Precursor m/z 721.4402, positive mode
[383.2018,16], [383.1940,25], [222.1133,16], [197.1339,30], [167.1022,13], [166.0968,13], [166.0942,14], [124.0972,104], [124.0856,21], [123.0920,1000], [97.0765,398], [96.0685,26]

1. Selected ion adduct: [2M+H]+
2. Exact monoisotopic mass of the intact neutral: 360.2161
3. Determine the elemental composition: C19H28N4O3
4. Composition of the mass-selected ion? C38H57N8O6+
5. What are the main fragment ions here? 123.0920 C7H11N2+, 97.0765 C5H9N2+
6. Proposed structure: COc1ccc(CCCNC(=O)NC(C)c2cnn(C)c2C)cc1OC
7. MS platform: Bruker timsTOF Pro 2
8. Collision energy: 60 eV
9. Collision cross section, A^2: 260.2
